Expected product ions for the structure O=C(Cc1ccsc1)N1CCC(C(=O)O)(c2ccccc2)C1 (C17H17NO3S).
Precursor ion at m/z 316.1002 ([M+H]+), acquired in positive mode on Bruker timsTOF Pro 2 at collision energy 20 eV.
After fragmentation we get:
316.100  100 <C17H18NO3S+>
270.095  41 <C16H16NOS+>
192.102  60 <C11H14NO2+>
146.097  84 <C10H12N+>
97.011  8 <C5H5S+>
